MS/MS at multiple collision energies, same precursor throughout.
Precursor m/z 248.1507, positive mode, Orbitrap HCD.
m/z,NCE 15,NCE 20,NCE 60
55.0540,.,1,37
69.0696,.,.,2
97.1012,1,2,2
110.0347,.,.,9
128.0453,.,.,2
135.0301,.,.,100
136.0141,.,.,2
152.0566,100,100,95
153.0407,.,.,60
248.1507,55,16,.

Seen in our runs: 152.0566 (C5H6N5O+) tops the low-energy scan, 135.0301 (C5H3N4O+) tops the high-energy scan.
1. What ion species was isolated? [M+H]+
2. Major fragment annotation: 152.0566 C5H6N5O+; 135.0301 C5H3N4O+; 55.0540 C4H7+
3. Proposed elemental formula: C12H17N5O
4. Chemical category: Imidazopyrimidines / Purines and purine derivatives
5. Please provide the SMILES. Nc1nc(OCC2CCCCC2)c2[nH]cnc2n1
